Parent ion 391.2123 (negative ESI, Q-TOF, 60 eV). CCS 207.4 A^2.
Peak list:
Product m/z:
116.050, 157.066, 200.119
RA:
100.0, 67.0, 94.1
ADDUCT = [M-H]-
CANDIDATE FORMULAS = C12H30F2N6O6 (+0.2 ppm), C23H28N4O2 (-4.2 ppm), C19H36O6S (-9.4 ppm); 58 CHNOPSFCl formulas within 10 ppm
FORMULA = C23H28N4O2
FRAGMENTS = 200.119 C12H14N3-, 157.066 C11H9O-, 116.050 C8H6N-
RDBE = 12
SMILES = C1CCCCN1c1ccc(NC(=O)C(C)N2CCc3ccccc32)c(C(N)=O)c1
